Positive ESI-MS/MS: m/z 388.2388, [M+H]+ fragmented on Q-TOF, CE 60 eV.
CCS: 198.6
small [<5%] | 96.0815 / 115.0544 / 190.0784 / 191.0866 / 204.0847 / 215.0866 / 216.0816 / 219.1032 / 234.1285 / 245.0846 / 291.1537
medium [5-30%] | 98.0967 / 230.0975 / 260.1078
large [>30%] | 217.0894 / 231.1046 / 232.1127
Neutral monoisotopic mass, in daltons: 387.2311. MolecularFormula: C25H29N3O. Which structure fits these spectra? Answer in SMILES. Cc1nc2ccccc2c(-c2ccccc2)c1CC(=O)N(C)C1CCN(C)CC1.
